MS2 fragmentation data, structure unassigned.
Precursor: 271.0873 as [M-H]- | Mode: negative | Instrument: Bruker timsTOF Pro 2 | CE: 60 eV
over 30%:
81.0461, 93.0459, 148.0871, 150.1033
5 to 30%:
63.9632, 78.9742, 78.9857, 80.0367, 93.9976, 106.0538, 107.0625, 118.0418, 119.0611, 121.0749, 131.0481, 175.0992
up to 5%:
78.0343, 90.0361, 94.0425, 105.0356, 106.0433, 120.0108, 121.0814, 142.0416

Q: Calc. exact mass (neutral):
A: 272.0943
Q: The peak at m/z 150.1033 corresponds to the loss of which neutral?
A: C2H3NO3S
Q: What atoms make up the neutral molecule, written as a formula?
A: C10H16N4O3S
Q: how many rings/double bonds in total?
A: 5
Q: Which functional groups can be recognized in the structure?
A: amide; sulfonamide; piperidine; pyrazole
Q: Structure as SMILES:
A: CS(=O)(=O)N1CCCC(c2cc(C(N)=O)[nH]n2)C1
Q: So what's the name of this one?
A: 3-(1-methanesulfonylpiperidin-3-yl)-1H-pyrazole-5-carboxamide
